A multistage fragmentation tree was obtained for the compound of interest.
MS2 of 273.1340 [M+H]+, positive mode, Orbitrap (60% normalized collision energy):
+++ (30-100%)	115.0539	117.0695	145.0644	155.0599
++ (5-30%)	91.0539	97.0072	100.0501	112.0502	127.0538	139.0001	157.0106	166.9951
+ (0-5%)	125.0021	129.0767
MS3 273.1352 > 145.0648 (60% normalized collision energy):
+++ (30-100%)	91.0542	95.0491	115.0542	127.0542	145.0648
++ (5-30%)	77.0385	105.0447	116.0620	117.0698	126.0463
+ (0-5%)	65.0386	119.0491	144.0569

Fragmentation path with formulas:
C14H17N4O2+ -(C4H8N4O)-> C10H9O+
1. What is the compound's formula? C14H16N4O2
2. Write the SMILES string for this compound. O=C(NCCc1n[nH]c(=O)[nH]1)C1CC1c1ccccc1
